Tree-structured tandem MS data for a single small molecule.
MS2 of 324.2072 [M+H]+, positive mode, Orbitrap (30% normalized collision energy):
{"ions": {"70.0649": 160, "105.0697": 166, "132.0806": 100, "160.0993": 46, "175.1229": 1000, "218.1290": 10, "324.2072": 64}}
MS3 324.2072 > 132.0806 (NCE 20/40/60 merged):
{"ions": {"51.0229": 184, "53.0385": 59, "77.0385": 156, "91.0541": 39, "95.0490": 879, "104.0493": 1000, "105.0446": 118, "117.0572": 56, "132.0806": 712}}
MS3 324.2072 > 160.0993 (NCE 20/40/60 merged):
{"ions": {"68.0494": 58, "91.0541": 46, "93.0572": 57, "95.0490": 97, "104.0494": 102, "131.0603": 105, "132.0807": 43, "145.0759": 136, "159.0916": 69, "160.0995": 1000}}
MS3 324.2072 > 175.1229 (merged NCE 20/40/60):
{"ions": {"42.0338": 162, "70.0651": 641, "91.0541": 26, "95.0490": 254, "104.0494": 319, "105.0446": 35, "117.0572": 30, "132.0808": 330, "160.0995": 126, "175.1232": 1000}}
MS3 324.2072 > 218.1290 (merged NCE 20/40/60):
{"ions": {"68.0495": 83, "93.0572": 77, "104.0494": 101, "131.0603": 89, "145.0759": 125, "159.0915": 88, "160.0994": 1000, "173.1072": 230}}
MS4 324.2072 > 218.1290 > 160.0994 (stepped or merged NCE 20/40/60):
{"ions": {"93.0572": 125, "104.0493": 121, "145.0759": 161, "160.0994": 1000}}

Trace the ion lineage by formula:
C20H26N3O+ -(C11H16N2O)-> C9H10N+
C20H26N3O+ -(C10H14NO)-> C10H12N2+
C20H26N3O+ -(C9H11NO)-> C11H15N2+
C20H26N3O+ -(C8H10)-> C12H16N3O+ -(C2H4NO)-> C10H12N2+
formula: C20H25N3O
smiles: Cc1ccc(CNC(=O)CN2CCN(c3ccccc3)CC2)cc1
